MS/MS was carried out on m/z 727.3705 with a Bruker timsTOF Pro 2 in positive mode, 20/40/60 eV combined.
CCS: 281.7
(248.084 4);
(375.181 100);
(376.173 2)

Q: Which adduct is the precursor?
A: [2M+Na]+
Q: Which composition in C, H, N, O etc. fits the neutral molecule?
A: C20H24N4O2
Q: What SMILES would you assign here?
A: N(CC1CCN(C2CC2)C1)C(=O)Cn1nc(-c2ccccc2)ccc1=O
Q: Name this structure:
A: N-[(1-cyclopropylpyrrolidin-3-yl)methyl]-2-(6-oxo-3-phenyl-1,6-dihydropyridazin-1-yl)acetamide
